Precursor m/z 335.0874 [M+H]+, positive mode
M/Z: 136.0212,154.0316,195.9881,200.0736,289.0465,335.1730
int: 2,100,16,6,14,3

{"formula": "C16H18N2O2S2", "smiles": "CCOC(=O)c1c(NC(=S)Nc2ccccc2)sc(C)c1C", "instrument": "Orbitrap ID-X", "collision_energy": "NCE 20"}
